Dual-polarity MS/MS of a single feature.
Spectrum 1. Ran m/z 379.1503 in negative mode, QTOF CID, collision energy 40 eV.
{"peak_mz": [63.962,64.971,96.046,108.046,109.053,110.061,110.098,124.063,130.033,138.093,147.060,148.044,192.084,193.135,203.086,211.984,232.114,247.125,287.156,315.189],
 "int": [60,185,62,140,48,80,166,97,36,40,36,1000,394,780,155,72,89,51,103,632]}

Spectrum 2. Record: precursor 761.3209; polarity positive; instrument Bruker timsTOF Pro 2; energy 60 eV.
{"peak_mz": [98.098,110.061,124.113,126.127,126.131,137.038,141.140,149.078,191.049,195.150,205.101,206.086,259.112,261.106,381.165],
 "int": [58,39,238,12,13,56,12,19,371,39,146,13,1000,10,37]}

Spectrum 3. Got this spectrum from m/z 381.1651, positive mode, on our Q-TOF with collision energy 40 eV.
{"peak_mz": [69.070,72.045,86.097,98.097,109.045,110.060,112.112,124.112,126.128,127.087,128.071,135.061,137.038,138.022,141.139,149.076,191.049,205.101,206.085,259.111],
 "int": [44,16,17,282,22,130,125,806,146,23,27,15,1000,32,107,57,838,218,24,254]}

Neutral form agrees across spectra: 380.1576 from 379.1503 as [M-H]-, 380.1568 from 761.3209 as [2M+H]+, 380.1578 from 381.1651 as [M+H]+.
{"formula": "C19H25FN2O3S", "fragments": "from the [M+H]+ precursor, 205.101 C8H17N2O2S+, 191.049 C6H11N2O3S+, 137.038 C3H9N2O2S+, 110.060 C6H8NO+, 98.097 C6H12N+", "smiles": "O=C(C1CCC1c1ccc(F)cc1)N1CC(S(=O)(=O)NC2CCCC2)C1"}
